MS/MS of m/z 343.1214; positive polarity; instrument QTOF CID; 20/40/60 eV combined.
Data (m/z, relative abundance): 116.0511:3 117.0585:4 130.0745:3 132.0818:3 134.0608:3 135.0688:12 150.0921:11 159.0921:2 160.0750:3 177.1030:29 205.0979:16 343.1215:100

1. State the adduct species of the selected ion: [M+H]+
2. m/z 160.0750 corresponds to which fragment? C10H10NO+
3. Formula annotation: C19H19ClN2O2
4. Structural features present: amide; benzene ring; pyridine; aryl chloride
5. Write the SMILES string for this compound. c1cc(Cl)ccc1C1CC(NC(=O)c2cc(C3CC3)[nH]c(=O)c2)C1
6. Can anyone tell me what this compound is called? 6-cyclopropyl-2-oxo-N-[(1r,3r)-3-(4-chlorophenyl)cyclobutyl]-1,2-dihydropyridine-4-carboxamide
